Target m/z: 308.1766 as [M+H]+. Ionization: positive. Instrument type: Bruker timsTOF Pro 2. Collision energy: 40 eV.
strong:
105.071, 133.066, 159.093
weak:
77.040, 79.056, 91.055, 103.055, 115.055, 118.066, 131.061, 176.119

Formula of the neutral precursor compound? C19H21N3O
Top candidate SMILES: CCn1c(CNC2CCOc3ccccc32)nc2ccccc21
What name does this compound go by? N-[(1-ethyl-1H-1,3-benzodiazol-2-yl)methyl]-3,4-dihydro-2H-1-benzopyran-4-amine
